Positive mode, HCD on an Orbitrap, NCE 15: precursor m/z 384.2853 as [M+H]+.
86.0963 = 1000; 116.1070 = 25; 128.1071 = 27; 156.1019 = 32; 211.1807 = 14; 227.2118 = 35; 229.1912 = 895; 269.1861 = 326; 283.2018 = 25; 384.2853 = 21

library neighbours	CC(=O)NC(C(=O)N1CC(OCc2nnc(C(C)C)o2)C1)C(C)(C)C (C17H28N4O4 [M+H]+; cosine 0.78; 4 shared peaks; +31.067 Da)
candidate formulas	C20H37N3O4 (-1.0 ppm), C15H38ClN7O2 (+1.2 ppm), C21H38FN3S (+2.5 ppm), C13H34FN9O3 (+3.0 ppm), C20H40ClF2NO (+3.6 ppm); 11 CHNOPSFCl formulas within 5 ppm
formula	C20H37N3O4
precursor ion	C20H38N3O4+
fragments	269.1861 C14H25N2O3+; 229.1912 C12H25N2O2+; 227.2118 C13H27N2O+; 156.1019 C8H14NO2+; 86.0963 C5H12N+
class	Carboxylic acids and derivatives / Amino acids, peptides, and analogues
name	Calpain inhibitor I
smiles	CCCCC(C=O)NC(=O)C(CC(C)C)NC(=O)C(CC(C)C)NC(C)=O
